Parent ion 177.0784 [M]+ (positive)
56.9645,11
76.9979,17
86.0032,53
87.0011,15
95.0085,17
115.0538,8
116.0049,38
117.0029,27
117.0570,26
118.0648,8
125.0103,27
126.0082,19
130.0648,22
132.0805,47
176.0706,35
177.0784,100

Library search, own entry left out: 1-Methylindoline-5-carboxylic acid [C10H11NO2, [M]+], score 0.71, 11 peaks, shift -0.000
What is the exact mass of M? 177.0790
Candidate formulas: C10H11NO2 (-0.2 ppm), C5H12ClN5 (+4.7 ppm)
Write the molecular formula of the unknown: C10H11NO2
What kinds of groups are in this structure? carboxylic acid; aniline nitrogen; benzene ring
Putative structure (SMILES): O=C(O)c1ccc2c(c1)CCCN2
Instrument: Orbitrap ID-X
CE: NCE 20/45/60 merged
